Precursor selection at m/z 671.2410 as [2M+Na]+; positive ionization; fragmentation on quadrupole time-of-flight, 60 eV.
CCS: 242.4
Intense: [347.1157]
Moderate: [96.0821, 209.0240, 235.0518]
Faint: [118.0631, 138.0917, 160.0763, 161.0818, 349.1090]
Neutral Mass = 324.1256
Formula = C14H20N4O3S
Smiles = O=C(COc1nsnc1N1CCOCC1)N1CCC2CC2C1
